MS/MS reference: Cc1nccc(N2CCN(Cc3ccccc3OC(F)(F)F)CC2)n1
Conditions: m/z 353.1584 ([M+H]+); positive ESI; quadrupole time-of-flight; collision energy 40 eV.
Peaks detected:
   ProductMz        Abund          Ion
     353.159          999 C17H20F3N4O+
     136.087          696     C7H10N3+
     123.080          577
     175.037          275     C8H6F3O+
      95.061          213      C5H7N2+
     150.103          203     C8H12N3+
     177.114          176
     122.072          122      C6H8N3+
Ion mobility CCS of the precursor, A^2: 182.3
